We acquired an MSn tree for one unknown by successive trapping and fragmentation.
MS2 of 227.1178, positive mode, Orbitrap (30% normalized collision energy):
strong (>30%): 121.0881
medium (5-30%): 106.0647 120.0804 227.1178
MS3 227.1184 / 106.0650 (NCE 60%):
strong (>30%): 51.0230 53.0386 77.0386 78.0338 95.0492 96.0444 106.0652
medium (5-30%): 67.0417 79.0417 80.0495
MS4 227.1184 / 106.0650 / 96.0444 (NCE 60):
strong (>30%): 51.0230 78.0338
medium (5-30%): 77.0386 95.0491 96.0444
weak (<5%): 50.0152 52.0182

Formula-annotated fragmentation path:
C14H15N2O+, minus C7H7NO gives C7H8N+
- Precursor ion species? [M+H]+
- Give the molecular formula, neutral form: C14H14N2O
- What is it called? metyrapone
- SMILES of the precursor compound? CC(C)(C(=O)c1cccnc1)c1cccnc1
